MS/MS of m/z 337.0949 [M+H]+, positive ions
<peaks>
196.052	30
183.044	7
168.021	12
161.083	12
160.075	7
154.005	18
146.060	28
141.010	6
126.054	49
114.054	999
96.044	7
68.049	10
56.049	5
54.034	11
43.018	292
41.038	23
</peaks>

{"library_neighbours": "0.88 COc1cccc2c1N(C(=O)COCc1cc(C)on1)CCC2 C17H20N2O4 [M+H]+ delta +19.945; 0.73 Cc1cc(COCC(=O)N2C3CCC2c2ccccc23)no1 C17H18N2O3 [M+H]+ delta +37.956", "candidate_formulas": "C16H17ClN2O4 (-0.2 ppm), C10H20F3N2O3PS (-2.4 ppm), C19H16ClF3 (-4.9 ppm); 45 CHNOPSFCl formulas within 5 ppm", "formula": "C16H17ClN2O4", "smiles": "Cc1cc(COCC(=O)N2CC(C)Oc3ccc(Cl)cc32)no1", "instrument": "Orbitrap ID-X", "collision_energy": "NCE 60%"}
